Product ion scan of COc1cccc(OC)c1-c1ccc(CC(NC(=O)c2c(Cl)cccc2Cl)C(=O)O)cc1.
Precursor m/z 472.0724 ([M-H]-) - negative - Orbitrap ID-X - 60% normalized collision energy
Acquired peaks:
212.0836; 100
197.0601; 52
41.9981; 9
244.0733; 8
223.0759; 6
225.0912; 5
224.0830; 4
227.1069; 2
164.9984; 2
